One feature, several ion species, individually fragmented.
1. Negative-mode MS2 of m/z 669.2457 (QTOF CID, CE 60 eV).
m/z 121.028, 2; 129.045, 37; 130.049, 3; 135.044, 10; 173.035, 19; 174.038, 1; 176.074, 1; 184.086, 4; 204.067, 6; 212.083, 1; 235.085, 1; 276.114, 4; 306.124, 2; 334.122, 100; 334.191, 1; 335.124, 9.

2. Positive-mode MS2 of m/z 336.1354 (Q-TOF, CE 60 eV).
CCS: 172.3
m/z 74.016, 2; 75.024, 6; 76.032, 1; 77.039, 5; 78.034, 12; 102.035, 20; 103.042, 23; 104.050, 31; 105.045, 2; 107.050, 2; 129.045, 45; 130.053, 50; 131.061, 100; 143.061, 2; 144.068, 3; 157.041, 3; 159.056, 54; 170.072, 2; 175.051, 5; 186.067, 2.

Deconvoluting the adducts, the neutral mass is 335.1265 from 669.2457 as [2M-H]-; 335.1281 from 336.1354 as [M+H]+.
{"formula": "C19H17N3O3", "fragments": "from the [2M-H]- precursor, 334.122 C19H16N3O3-, 276.114 C17H14N3O-, 204.067 C11H10NO3-, 135.044 C8H7O2-, 129.045 C8H5N2-", "smiles": "O=C(c1ccnc2ccncc12)N1CCOC(c2cccc(O)c2)C1"}
